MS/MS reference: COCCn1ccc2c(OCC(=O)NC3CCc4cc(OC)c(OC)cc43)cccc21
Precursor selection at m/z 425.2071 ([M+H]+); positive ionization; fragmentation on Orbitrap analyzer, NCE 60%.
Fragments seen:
91.054 3 C7H7+
103.054 4 C8H7+
115.054 2 C9H7+
117.070 6 C9H9+
121.065 11 C8H9O+
131.049 4 C9H7O+
145.064 3 C10H9O+
146.072 35 C10H10O+
147.080 4 C10H11O+
162.067 5 C10H10O2+
177.091 100 C11H13O2+
